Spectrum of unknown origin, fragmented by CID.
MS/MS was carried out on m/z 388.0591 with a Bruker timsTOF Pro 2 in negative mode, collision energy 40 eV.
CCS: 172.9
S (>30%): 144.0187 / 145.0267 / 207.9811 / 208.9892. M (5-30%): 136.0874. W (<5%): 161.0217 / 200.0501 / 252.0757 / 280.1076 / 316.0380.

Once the [M-H]- adduct is accounted for, M = 388.0591 + 1.0073 = 389.0664 Da.
Taking C15H14F3N3O4S from the 179 candidates at 10 ppm (+1.7 ppm error, RDBE 9).
So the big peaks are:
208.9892 C7H4F3O2S-, loss of C8H9N3O2
161.0217 C7H4F3O-, loss of C8H9N3O3S
145.0267 C7H4F3-, loss of C8H9N3O4S
136.0874 C7H10N3-, loss of C8H3F3O4S
Structural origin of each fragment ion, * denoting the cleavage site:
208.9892 *c1ccc(S(*)(=O)=O)cc1C(F)(F)F
145.0267 *c1ccc(*)c(C(F)(F)F)c1
136.0874 *Nc1cc2n(n1)CCCC2
This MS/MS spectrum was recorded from O=C(O)c1ccc(S(=O)(=O)Nc2cc3n(n2)CCCC3)cc1C(F)(F)F, which has the formula C15H14F3N3O4S.
